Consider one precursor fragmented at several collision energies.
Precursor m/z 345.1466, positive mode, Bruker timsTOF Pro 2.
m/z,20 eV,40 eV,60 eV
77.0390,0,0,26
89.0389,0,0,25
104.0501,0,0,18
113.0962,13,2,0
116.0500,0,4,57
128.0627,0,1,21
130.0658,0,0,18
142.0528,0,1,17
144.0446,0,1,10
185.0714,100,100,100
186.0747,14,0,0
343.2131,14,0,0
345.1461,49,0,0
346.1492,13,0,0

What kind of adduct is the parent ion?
[M+H]+
Fragment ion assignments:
185.0714 C11H9N2O+, 142.0528 C9H6N2+, 77.0390 C6H5+
Which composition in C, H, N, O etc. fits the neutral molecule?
C19H16N6O
Substance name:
3-methyl-1-phenyl-N-(4-phenyl-4H-1,2,4-triazol-3-yl)-1H-pyrazole-4-carboxamide
Best-matching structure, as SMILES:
Cc1nn(-c2ccccc2)cc1C(=O)Nc1nncn1-c1ccccc1
